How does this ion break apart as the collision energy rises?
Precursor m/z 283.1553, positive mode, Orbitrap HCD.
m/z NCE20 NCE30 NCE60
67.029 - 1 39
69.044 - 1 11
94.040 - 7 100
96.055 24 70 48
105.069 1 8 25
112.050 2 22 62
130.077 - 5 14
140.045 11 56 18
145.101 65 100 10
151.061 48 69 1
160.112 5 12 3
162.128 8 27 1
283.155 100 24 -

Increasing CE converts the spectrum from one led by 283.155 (C16H19N4O+) to one led by 94.040 (C4H4N3+).
1. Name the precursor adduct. [M+H]+
2. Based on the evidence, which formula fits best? C16H18N4O
3. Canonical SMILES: Cc1ccccc1C1CCN(C(=O)c2nccnc2N)C1
4. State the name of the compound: 3-[3-(2-methylphenyl)pyrrolidine-1-carbonyl]pyrazin-2-amine
